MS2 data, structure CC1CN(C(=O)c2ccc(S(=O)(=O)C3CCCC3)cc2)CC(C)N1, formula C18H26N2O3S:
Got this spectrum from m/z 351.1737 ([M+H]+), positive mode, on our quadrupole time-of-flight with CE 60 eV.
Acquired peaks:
strong (>30%): 121.029
medium (5-30%): 93.034 104.026 161.084 168.997
weak (<5%): 76.031 201.116
Ion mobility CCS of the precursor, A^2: 197.8
